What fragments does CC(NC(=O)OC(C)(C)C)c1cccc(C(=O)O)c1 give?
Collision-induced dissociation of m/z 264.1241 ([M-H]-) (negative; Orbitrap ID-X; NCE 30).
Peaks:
190.0499 (100, C10H8NO3-), 146.0603 (77, C9H8NO-), 164.0707 (36, C9H10NO2-), 41.9980 (21, CNO-), 264.1229 (19, C14H18NO4-), 220.1332 (14, C13H18NO2-), 208.0605 (14, C10H10NO4-), 131.0369 (11, C8H5NO-)
